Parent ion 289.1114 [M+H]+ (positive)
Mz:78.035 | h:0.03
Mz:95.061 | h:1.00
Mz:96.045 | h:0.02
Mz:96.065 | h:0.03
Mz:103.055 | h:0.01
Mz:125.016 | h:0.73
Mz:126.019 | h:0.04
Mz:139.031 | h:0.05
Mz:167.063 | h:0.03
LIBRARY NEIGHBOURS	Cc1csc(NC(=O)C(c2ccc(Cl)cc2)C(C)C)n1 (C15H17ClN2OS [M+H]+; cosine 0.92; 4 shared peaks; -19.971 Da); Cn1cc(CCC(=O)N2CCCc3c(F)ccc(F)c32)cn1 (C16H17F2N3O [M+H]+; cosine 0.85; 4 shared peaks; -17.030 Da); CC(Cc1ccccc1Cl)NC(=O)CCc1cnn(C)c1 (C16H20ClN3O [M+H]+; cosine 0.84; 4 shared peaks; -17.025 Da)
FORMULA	C16H17ClN2O
PRECURSOR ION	C16H18ClN2O+
FRAGMENTS	167.063 C10H12Cl+; 125.016 C7H6Cl+; 95.061 C5H7N2+; 78.035 C5H4N+
SMILES	CC(C)C(C(=O)Nc1ccncc1)c1ccc(Cl)cc1
INSTRUMENT	Bruker timsTOF Pro 2
COLLISION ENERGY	40 eV
